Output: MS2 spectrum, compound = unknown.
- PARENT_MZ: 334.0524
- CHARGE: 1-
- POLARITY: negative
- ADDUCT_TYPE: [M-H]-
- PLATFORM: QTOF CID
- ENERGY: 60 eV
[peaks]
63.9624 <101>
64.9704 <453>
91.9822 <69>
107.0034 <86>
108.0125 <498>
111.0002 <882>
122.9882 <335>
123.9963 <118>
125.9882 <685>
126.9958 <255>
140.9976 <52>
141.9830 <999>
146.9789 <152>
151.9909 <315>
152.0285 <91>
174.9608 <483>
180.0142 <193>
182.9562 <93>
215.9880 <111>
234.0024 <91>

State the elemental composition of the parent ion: C13H17ClNO5S-. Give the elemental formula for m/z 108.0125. C2H6NO2S-. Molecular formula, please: C13H18ClNO5S. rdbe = 5. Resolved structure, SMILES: CCN(CC(C)C(=O)O)S(=O)(=O)c1ccc(Cl)cc1OC.
